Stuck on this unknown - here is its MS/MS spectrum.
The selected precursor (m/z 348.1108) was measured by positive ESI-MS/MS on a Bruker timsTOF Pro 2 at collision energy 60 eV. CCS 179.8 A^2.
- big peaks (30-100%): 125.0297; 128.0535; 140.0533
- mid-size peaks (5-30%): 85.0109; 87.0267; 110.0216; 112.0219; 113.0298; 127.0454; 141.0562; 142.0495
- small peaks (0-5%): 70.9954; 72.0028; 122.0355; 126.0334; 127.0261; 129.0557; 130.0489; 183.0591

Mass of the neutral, [M+H]+ basis: 348.1108 - 1.0073 = 347.1035 Da
Mass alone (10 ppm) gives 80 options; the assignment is C13H16F3N5OS, error +2.2 ppm, RDBE 7.
Reading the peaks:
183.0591 C8H11N2OS+, loss of C5H6F3N3
140.0533 C7H10NS+, loss of C6H7F3N4O
112.0219 C5H6NS+, loss of C8H11F3N4O
Annotation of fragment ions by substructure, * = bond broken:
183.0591 *C(=O)NCCc1ncc(CC)s1
140.0533 *CCc1ncc(CC)s1
112.0219 *c1ncc(CC)s1
Solution: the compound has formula C13H16F3N5OS and SMILES CCc1cnc(CCNC(=O)Nc2cnn(CC(F)(F)F)c2)s1.
